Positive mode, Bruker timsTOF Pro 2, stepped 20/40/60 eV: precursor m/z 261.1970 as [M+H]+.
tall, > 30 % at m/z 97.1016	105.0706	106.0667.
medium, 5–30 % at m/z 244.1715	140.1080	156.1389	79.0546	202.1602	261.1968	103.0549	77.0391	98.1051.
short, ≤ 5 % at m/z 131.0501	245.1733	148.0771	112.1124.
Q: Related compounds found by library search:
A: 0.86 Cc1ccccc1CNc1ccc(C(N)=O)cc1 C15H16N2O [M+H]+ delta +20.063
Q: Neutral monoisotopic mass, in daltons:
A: 260.1889
Q: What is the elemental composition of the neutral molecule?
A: C16H24N2O
Q: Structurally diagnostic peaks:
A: 77.0391 = phenyl
Q: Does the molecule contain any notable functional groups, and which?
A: amide, primary amine, benzene ring
Q: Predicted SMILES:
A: NC(CC(=O)NCC1CCCCC1)c1ccccc1
